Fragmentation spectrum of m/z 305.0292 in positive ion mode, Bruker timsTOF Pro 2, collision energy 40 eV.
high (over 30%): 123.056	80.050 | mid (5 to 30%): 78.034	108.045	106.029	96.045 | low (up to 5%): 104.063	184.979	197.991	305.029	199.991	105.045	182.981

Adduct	[M+H]+
Neutral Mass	304.0211
Formula	C14H13BrN2O
Groups	amide; benzene ring; pyridine; aryl bromide
Smiles	CC(NC(=O)c1cccnc1)c1cccc(Br)c1
